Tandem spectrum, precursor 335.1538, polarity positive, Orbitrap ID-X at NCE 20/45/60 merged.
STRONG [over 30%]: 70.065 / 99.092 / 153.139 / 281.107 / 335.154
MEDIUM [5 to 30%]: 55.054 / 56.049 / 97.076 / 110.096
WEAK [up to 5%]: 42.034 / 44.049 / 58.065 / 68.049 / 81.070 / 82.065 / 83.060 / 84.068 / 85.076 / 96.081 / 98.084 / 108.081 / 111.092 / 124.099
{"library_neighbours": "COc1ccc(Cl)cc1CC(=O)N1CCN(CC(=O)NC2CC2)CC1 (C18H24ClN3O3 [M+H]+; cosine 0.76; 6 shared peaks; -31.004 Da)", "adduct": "[M+H]+", "formula": "C16H22N4O2S", "smiles": "O=S1(=O)N=C(CN2CCN(CC3CC3)CC2)Nc2ccccc21"}
